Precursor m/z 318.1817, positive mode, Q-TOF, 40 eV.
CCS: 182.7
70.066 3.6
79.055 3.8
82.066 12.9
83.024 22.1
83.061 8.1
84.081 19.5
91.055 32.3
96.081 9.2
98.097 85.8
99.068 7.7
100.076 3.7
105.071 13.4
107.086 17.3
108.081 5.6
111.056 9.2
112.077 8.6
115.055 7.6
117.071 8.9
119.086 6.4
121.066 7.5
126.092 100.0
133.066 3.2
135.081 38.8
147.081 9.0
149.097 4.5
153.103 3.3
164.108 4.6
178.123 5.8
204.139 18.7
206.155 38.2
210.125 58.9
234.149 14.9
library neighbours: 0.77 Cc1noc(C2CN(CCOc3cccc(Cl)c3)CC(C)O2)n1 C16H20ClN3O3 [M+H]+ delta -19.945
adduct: [M+H]+
formula: C17H23N3O3
precursor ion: C17H24N3O3+
smiles: C1C(c2nc(C)no2)OC(C)CN1CCOc1cccc(C)c1
